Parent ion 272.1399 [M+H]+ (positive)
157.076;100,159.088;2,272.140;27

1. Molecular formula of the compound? C15H17N3O2
2. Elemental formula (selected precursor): C15H18N3O2+
3. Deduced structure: O=C(O)C1CCN(Cc2ccn(-c3ccccc3)n2)C1
4. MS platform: Bruker timsTOF Pro 2
5. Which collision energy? 20 eV
6. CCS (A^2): 165.2
